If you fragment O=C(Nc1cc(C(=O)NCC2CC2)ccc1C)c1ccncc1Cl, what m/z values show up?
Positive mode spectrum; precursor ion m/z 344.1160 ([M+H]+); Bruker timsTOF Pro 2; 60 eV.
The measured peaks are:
over 30%:
77.039 [C6H5+]; 111.995 [C5H3ClN+]; 139.990 [C6H3ClNO+]
5 to 30%:
76.019 [C5H2N+]; 79.055; 84.984; 126.011; 127.055; 154.065 [C11H8N+]; 181.076 [C12H9N2+]; 202.030; 209.071 [C13H9N2O+]; 210.078; 245.049 [C13H10ClN2O+]
up to 5%:
107.050; 114.010 [C5H5ClN+]
